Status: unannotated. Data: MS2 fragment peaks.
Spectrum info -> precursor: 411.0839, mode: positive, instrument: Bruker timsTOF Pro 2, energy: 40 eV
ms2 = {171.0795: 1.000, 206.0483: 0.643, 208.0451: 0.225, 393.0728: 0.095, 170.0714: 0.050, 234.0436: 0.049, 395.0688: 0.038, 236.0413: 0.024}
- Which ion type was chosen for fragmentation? [M+H]+
- Exact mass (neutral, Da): 410.0757
- PRECURSOR_FORMULA: C18H15ClF3N4O2+
- Annotated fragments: 393.0728 C18H13ClF3N4O+; 206.0483 C10H9ClN3+; 170.0714 C10H8N3+
- What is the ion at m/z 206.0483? C10H9ClN3+
- Which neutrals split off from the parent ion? H2O (water) to 393.0728
- What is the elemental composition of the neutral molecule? C18H14ClF3N4O2
- RDBE: 12
- Which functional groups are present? amide, benzene ring, pyridine, pyrazole, trifluoromethyl, aryl chloride
- What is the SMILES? Cc1cc(C)n(-c2ccc(Cl)c(C(=O)Nc3ccc(OC(F)(F)F)cc3)n2)n1
